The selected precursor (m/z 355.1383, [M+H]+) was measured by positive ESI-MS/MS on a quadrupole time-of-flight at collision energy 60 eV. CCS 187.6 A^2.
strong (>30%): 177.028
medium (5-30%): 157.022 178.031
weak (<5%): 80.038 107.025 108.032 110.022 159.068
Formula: C16H17F3N4O2
Fragments: 177.028 C6H4F3N2O+
Smiles: O=C(Nc1cc(C(=O)NCC)ccc1C)c1cnn(CC(F)(F)F)c1
Name: N-[5-(ethylcarbamoyl)-2-methylphenyl]-1-(2,2,2-trifluoroethyl)-1H-pyrazole-4-carboxamide
